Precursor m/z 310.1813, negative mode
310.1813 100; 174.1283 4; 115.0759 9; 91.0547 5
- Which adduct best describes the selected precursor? [M-H]-
- Which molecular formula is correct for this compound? C20H25NO2
- Proper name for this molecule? N,N-dibenzylleucine
- Give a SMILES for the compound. CC(C)CC(C(=O)O)N(Cc1ccccc1)Cc1ccccc1
- Instrument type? Orbitrap ID-X
- Which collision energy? NCE 20%
